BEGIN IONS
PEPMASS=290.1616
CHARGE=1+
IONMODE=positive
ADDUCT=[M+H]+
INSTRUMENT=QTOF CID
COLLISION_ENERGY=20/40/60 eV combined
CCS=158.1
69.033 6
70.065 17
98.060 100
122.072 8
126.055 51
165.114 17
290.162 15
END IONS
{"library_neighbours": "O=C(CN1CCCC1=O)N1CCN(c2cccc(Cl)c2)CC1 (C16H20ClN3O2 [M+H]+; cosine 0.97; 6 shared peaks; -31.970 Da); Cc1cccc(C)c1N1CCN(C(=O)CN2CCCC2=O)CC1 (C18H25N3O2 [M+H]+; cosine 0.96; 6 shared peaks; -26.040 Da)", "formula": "C14H19N5O2", "smiles": "C(=O)(CN1CCCC1=O)N1CCN(c2ncccn2)CC1"}
